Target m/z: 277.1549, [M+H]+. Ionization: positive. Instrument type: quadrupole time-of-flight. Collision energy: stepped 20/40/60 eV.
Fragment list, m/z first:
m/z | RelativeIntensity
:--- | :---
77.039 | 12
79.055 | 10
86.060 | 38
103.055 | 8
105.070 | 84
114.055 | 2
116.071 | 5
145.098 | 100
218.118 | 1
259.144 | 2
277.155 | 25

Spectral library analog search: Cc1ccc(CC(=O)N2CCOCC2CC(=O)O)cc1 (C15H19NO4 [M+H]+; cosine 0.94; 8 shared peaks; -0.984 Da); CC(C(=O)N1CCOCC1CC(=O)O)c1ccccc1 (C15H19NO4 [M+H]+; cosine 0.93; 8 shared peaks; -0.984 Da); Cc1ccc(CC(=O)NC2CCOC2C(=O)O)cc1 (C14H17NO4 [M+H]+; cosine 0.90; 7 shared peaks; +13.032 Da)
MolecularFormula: C15H20N2O3
Assign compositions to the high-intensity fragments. 145.098 C6H13N2O2+, 116.071 C5H10NO2+, 105.070 C8H9+, 103.055 C8H7+, 86.060 C4H8NO+, 79.055 C6H7+, 77.039 C6H5+
Key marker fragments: 77.039 = phenyl
functional_groups: amide; benzene ring; morpholine
Identify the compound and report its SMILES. Cc1cccc(CC(=O)N2CCOC(C(=O)NC)C2)c1
Library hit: N-methyl-4-[2-(3-methylphenyl)acetyl]morpholine-2-carboxamide
